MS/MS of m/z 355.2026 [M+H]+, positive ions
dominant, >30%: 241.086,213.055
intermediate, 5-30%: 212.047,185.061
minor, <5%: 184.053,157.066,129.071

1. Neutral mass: 354.1943
2. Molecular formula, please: C21H26N2O3
3. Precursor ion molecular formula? C21H27N2O3+
4. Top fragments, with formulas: 241.086 C15H13O3+, 213.055 C13H9O3+, 185.061 C12H9O2+
5. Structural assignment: c1cccc(Oc2ccccc2C(=O)N2CCC(NC)CC2)c1OCC
6. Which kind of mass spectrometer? Bruker timsTOF Pro 2
7. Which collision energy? 40 eV
8. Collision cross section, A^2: 179.2
